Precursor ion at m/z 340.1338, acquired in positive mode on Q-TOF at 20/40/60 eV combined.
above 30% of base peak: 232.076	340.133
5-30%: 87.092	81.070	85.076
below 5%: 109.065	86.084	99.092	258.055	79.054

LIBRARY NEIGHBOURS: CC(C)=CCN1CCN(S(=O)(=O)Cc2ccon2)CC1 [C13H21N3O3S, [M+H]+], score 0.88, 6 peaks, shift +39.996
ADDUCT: [M+H]+
CANDIDATE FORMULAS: C17H23Cl2N3 (-1.1 ppm), C13H15F2N7O2 (+2.9 ppm), C15H21N3O4S (+3.7 ppm), C20H21NO2S (-8.2 ppm); 57 CHNOPSFCl formulas within 10 ppm
FORMULA: C15H21N3O4S
PRECURSOR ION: C15H22N3O4S+
FRAGMENTS: 232.076 C8H14N3O3S+, 109.065 C7H9O+, 87.092 C4H11N2+, 86.084 C4H10N2+, 85.076 C4H9N2+, 81.070 C6H9+
RDBE: 7
SMILES: O=C(CC1C=CCC1)N1CCN(S(=O)(=O)Cc2ccon2)CC1
